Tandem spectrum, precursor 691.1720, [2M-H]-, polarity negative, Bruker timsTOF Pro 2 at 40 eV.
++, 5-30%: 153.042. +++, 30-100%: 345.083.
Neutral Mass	346.0900
Formula	C16H15FN4O2S
Rdbe	11
Smiles	Cc1sc(C(=O)NCCc2n[nH]c(=O)[nH]2)cc1-c1ccc(F)cc1
